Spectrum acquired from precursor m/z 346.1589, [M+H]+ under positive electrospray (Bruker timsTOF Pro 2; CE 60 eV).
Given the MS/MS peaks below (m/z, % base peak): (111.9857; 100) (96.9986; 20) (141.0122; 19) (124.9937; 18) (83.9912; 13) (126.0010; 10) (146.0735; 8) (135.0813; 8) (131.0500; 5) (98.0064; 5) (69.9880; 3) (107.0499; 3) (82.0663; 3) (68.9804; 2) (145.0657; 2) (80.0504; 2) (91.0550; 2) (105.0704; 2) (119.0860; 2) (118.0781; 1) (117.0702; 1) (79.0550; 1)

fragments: 141.0122 C5H5N2OS+; 111.9857 C4H2NOS+; 96.9986 C4H3NS+
formula: C18H23N3O2S
groups: amide; primary amine; benzene ring; piperidine; thiazole
name: 1-{4-[4-(3,4-dimethylphenoxy)piperidine-1-carbonyl]-1,3-thiazol-2-yl}methanamine
smiles: C(N)c1nc(C(=O)N2CCC(Oc3ccc(C)c(C)c3)CC2)cs1
